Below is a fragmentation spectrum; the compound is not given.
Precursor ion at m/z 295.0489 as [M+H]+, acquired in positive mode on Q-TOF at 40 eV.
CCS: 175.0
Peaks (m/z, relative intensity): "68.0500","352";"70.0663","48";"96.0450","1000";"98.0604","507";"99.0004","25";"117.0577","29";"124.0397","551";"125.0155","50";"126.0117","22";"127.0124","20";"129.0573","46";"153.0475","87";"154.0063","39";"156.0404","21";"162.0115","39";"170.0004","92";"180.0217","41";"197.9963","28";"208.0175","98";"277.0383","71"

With [M+H]+ as the ion type, we get M = 295.0489 - 1.0073 = 294.0416.
Mass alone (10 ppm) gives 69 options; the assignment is C13H11ClN2O4, error +3.0 ppm, RDBE 9.
Working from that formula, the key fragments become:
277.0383 C13H10ClN2O3+, loss of water (H2O)
170.0004 C7H5ClNO2+, loss of C6H7NO2
154.0063 C7H5ClNO+, loss of C6H7NO3
125.0155 C7H6Cl+, loss of C6H6N2O4; chlorobenzyl
124.0397 C6H6NO2+, loss of C7H6ClNO2
98.0604 C5H8NO+, loss of C8H4ClNO3
96.0450 C5H6NO+, loss of C8H6ClNO3
70.0663 C4H8N+, loss of C9H4ClNO4
68.0500 C4H6N+, loss of C9H6ClNO4
Structural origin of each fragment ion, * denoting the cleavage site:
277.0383 *C(=O)c1cc(Cl)cc(NC(=O)c2oc(C)nc2C)c1
170.0004 *Nc1cc(Cl)cc(C(=O)O)c1
124.0397 *C(=O)c1oc(C)nc1C
98.0604 *c1oc(C)nc1C
What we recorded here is 3-chloro-5-(2,4-dimethyl-1,3-oxazole-5-amido)benzoic acid, with formula C13H11ClN2O4 and SMILES C(=O)(Nc1cc(Cl)cc(C(=O)O)c1)c1oc(C)nc1C.
